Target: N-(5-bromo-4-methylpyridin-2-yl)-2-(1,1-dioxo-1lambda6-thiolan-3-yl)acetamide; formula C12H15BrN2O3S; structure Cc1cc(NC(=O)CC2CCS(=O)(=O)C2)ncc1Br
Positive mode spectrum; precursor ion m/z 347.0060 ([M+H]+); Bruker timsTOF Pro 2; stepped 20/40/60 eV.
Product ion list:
strong (>30%): 347.0069 186.9866 161.0269
medium (5-30%): 252.9986 187.9717 169.9606 133.0321 108.0688
weak (<5%): 328.9957 225.0028 142.9494 91.0423 90.0345 67.0547
